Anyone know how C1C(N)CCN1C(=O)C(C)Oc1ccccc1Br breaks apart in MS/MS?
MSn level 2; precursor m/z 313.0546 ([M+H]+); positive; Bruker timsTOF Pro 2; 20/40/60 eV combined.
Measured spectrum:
#MZ	relative abundance
85.077	126
113.108	277
120.058	213
141.103	173
142.111	388
198.975	222
313.055	999
Ion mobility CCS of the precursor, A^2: 158.9
